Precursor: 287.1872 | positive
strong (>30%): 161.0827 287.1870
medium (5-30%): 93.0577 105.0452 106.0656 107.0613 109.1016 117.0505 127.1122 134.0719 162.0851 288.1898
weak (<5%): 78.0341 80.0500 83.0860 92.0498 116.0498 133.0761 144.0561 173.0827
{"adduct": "[M+H]+", "formula": "C16H22N4O", "smiles": "CC(CC1CCOCC1)Nc1c[nH]nc1-c1ccccn1", "instrument": "Bruker timsTOF Pro 2", "collision_energy": "20/40/60 eV combined", "ccs": "169.6"}
